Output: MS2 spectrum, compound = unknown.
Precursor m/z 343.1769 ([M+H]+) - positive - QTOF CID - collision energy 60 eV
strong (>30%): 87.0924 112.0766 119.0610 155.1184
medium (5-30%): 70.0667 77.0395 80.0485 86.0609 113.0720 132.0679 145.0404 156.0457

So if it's [M+H]+, the molecule itself is 343.1769 - 1.0073 = 342.1696 Da.
Accurate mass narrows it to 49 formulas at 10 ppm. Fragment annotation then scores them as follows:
C11H22N10OS -0.7 ppm, 96%
C18H22N4O3 +1.3 ppm, 98%
C12H23N8O2P +4.3 ppm, 96%
Result: C18H22N4O3 explains the most MS/MS signal at +1.3 ppm, RDBE 10.
Working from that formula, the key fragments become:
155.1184 C8H15N2O+, loss of C10H8N2O2
145.0404 C8H5N2O+, loss of C10H18N2O2
132.0679 C8H8N2+, loss of C10H15N2O3
119.0610 C7H7N2+, loss of C11H16N2O3
113.0720 C5H9N2O+, loss of C13H14N2O2
112.0766 C6H10NO+, loss of C12H13N3O2
87.0924 C4H11N2+, loss of C14H12N2O3
86.0609 C4H8NO+, loss of C14H15N3O2
77.0395 C6H5+, loss of C12H18N4O3; phenyl
Best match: CC(=O)N1CCN(C(=O)CCCc2nc(-c3ccccc3)no2)CC1 [C18H22N4O3]
